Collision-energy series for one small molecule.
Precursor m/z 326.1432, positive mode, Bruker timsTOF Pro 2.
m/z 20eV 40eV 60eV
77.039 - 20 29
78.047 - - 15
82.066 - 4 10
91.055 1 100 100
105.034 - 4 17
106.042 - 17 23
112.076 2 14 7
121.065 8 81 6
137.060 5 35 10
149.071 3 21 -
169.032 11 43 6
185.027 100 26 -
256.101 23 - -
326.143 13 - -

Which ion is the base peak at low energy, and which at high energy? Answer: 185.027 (C8H9O3S+) and 91.055 (C7H7+), respectively.
ADDUCT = [M+H]+
FRAGMENTS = 256.101 C12H18NO3S+, 185.027 C8H9O3S+, 169.032 C8H9O2S+, 121.065 C8H9O+, 112.076 C6H10NO+, 106.042 C7H6O+, 105.034 C7H5O+, 91.055 C7H7+
FORMULA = C16H23NO4S
SMILES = COc1ccc(S(=O)(=O)N(CC2CCOC2)C2CC2)cc1C
